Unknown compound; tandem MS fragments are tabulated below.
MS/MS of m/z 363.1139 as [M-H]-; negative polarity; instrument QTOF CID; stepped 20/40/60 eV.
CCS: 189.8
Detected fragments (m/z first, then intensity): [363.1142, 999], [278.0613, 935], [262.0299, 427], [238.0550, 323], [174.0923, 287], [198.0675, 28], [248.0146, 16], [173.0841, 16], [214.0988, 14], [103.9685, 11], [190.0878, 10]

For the [M-H]- case the neutral comes to 363.1139 + 1.0073 = 364.1212 Da.
Of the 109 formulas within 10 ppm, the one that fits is C16H20N4O4S (+1.8 ppm, RDBE 9).
With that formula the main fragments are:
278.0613 C12H12N3O3S-, loss of C4H7NO
262.0299 C11H8N3O3S-, loss of C5H11NO
238.0550 C11H12NO3S-, loss of C5H7N3O
174.0923 C11H12NO-, loss of C5H7N3O3S
Annotation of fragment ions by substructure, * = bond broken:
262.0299 *c1ccc(S(=O)(=O)Nc2nnc(C(C)C)o2)cc1*
238.0550 *S(=O)(=O)c1ccc2c(c1)C(C)(C)CC(=O)N2
174.0923 *c1ccc2c(c1)C(C)(C)CC(=O)N2
The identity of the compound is CC(C)c1nnc(NS(=O)(=O)c2ccc3c(c2)C(C)(C)CC(=O)N3)o1, formula C16H20N4O4S.
